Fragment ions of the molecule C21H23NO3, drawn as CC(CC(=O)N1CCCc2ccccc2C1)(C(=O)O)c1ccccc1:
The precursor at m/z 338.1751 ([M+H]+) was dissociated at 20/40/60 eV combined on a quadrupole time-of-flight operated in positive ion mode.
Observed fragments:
105.070:100
320.165:66
131.086:42
292.170:18
338.175:17
174.092:14
146.097:9
103.055:8
